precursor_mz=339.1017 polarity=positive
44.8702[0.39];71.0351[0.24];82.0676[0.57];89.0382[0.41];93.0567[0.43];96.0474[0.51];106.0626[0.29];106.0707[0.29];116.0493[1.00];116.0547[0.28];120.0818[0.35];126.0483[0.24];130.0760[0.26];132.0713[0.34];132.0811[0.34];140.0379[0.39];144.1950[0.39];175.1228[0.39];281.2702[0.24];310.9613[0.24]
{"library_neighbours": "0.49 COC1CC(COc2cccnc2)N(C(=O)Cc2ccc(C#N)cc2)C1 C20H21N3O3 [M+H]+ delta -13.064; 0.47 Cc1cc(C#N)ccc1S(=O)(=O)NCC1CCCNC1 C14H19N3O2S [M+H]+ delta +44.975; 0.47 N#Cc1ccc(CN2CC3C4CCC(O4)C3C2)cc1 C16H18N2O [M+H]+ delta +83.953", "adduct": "[M+H]+", "neutral_mass": "338.0936", "formula": "C15H18N2O5S", "fragments": "116.0493 C8H6N+, 89.0382 C7H5+, 82.0676 C5H8N+", "rdbe": "8", "smiles": "COCC1(C(=O)O)CCCN1S(=O)(=O)Cc1cccc(C#N)c1", "instrument": "Bruker timsTOF Pro 2", "collision_energy": "60 eV", "ccs": "181.4"}
